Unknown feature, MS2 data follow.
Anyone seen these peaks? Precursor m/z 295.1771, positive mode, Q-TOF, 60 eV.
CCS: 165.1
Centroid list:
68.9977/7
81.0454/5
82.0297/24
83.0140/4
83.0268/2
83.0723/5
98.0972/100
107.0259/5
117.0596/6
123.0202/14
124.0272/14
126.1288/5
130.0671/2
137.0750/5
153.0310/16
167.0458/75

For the [M+H]+ case the neutral comes to 295.1771 - 1.0073 = 294.1698 Da.
Candidates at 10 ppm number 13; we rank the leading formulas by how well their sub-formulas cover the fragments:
C14H22N4O3 +2.2 ppm, 96%
C12H24F2N4S +2.9 ppm, 79%
C14H25ClF2N2 +8.1 ppm, 67%
C8H23N8O2P +5.7 ppm, 61%
C12H24F2N4S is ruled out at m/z 124.0272, a fragment that C14H22N4O3 explains as C5H4N2O2+.
C14H22N4O3 explains the most fragment signal, so it is taken as the formula (+2.2 ppm, 6 rings plus double bonds).
Main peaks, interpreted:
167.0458 C7H7N2O3+, loss of C7H16N2
153.0310 C6H5N2O3+, loss of C8H18N2
124.0272 C5H4N2O2+, loss of C9H19N2O
123.0202 C5H3N2O2+, loss of C9H20N2O
107.0259 C5H3N2O+, loss of C9H20N2O2
98.0972 C6H12N+, loss of C8H11N3O3
82.0297 C4H4NO+, loss of C10H19N3O2
Fragments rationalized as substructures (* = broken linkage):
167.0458 *C(=O)c1c(OC)ncnc1OC
Thus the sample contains {[1-(4,6-dimethoxypyrimidine-5-carbonyl)piperidin-4-yl]methyl}(methyl)amine (C14H22N4O3), drawn as COc1ncnc(OC)c1C(=O)N1CCC(CNC)CC1.
